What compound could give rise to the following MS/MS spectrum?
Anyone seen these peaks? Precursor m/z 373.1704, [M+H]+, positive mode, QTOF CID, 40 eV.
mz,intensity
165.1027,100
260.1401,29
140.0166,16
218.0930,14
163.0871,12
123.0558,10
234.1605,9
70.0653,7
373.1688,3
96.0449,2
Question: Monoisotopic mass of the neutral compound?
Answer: 372.1620
Question: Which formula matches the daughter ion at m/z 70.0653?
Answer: C4H8N+
Question: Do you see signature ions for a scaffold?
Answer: 70.0653 = pyrrolinium (proline/pyrrolidine immonium)
Question: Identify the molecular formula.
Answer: C19H24N4O2S
Question: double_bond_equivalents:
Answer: 10
Question: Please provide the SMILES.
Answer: Cc1cscc1NC(=O)N1CCC(Oc2cccnc2N2CCCC2)C1
